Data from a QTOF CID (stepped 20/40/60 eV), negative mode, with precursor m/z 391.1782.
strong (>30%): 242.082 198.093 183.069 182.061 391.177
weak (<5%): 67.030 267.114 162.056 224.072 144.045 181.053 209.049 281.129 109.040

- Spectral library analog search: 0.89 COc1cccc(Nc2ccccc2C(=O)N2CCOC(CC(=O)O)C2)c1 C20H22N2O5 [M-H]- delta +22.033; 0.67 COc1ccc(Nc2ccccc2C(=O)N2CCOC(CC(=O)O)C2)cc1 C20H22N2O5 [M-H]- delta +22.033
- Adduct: [M-H]-
- What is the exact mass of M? 392.1848
- Give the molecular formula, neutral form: C22H24N4O3
- Fragmentation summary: 198.093 C13H12NO-; 182.061 C12H8NO-; 67.030 C3H3N2-
- SMILES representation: COc1cccc(Nc2ccccc2C(=O)N2CCOC(Cn3cccn3)C2)c1
- What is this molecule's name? 3-methoxy-N-(2-{2-[(1H-pyrazol-1-yl)methyl]morpholine-4-carbonyl}phenyl)aniline
